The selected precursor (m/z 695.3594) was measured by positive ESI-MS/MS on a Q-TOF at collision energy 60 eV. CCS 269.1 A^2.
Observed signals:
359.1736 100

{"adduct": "[2M+Na]+", "formula": "C21H24N2O2", "fragments": "359.1736 C21H24N2NaO2+"}
